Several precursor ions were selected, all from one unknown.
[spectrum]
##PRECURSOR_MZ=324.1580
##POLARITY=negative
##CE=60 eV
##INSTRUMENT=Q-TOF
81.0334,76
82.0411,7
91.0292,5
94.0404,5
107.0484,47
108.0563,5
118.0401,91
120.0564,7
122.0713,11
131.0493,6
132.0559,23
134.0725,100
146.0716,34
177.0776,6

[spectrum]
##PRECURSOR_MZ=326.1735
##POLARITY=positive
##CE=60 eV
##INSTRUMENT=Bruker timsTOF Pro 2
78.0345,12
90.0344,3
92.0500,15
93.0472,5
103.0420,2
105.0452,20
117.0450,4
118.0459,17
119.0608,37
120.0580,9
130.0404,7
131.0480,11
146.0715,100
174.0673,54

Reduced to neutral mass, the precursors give 325.1653 from 324.1580 as [M-H]-, 325.1662 from 326.1735 as [M+H]+.
FORMULA	C16H19N7O
FRAGMENTS	from the [M+H]+ precursor, 174.0673 C9H8N3O+, 146.0715 C8H8N3+, 119.0608 C7H7N2+, 105.0452 C6H5N2+, 92.0500 C6H6N+
SMILES	O=C(c1cnc2c(c1)c(C)nn2C)N1CCCCC1c1nc[nH]n1
